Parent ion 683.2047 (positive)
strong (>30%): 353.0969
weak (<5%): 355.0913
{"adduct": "[2M+Na]+", "formula": "C14H22N2O3S2", "rdbe": "5", "instrument": "Bruker timsTOF Pro 2", "collision_energy": "20 eV", "ccs": "257.4"}
